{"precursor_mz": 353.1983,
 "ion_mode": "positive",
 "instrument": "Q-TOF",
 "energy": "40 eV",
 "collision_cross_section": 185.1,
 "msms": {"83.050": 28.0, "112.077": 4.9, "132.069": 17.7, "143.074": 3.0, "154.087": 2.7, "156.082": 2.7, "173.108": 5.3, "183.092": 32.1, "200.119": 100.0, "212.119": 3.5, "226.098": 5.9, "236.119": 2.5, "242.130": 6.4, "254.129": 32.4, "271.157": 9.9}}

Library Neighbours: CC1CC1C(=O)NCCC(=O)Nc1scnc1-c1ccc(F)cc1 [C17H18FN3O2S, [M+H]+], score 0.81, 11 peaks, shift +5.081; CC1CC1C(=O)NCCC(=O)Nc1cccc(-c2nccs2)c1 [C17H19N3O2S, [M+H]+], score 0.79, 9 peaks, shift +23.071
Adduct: [M+H]+
Formula: C20H24N4O2
Fragments: 271.157 C15H19N4O+, 254.129 C15H16N3O+, 242.130 C14H16N3O+, 226.098 C13H12N3O+, 200.119 C12H14N3+, 183.092 C12H11N2+, 112.077 C6H10NO+, 83.050 C5H7O+
Rdbe: 11
Groups: amide; benzene ring; pyrazole
Smiles: CC1CC1C(=O)NCCC(=O)Nc1c2c(nn1-c1ccccc1)CCC2
